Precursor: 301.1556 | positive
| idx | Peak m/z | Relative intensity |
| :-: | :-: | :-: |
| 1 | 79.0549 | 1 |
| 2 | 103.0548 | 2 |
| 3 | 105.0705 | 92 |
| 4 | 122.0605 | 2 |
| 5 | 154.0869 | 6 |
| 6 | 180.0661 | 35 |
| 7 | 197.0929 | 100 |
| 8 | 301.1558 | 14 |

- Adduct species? [M+H]+
- Neutral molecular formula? C17H20N2O3
- Key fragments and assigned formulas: 197.0929 C9H13N2O3+; 180.0661 C9H10NO3+; 154.0869 C8H12NO2+; 105.0705 C8H9+
- Please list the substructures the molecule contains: ester; amide; methoxy; benzene ring
- Output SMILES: COC(=O)c1c(C)[nH]c(C(=O)NC(C)c2ccccc2)c1C
- Proposed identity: methyl 2,4-dimethyl-5-[(1-phenylethyl)carbamoyl]-1H-pyrrole-3-carboxylate
- MS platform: Bruker timsTOF Pro 2
- Collision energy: 20 eV
- CCS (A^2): 172.1
